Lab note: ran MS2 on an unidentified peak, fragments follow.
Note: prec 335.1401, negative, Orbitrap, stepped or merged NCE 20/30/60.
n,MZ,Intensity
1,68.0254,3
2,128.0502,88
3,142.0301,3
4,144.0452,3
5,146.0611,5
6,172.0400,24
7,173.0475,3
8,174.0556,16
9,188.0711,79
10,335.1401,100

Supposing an [M-H]- ion, M works out to 335.1401 + 1.0073 = 336.1474 Da.
Accurate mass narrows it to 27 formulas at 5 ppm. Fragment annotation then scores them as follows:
C20H20N2O3 0.0 ppm, 97%
C15H21ClN6O +2.5 ppm, 100%
C14H21N6O2P +3.0 ppm, 100%
Tied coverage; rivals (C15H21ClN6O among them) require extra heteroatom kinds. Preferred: C20H20N2O3, 0.0 ppm, RDBE 12.
Top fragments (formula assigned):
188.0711 C11H10NO2-, loss of C9H9NO
174.0556 C10H8NO2-, loss of C10H11NO
173.0475 C10H7NO2-, loss of C10H12NO
172.0400 C10H6NO2-, loss of C10H13NO
146.0611 C9H8NO-, loss of C11H11NO2
142.0301 C9H4NO-, loss of C11H15NO2
128.0502 C9H6N-, loss of C11H13NO3
Substructure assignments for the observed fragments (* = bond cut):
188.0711 *Cn1cc(C(=O)OC)c2ccccc21
174.0556 *n1cc(C(=O)OC)c2ccccc21
173.0475 *n1cc(C(=O)OC)c2ccccc21
172.0400 *n1cc(C(=O)OC)c2ccccc21
The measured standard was methyl1-[2-(2,3-dimethylanilino)-2-oxoethyl]-1H-indole-3-carboxylate (C20H20N2O3), SMILES COC(=O)c1cn(CC(=O)Nc2cccc(C)c2C)c2ccccc12.
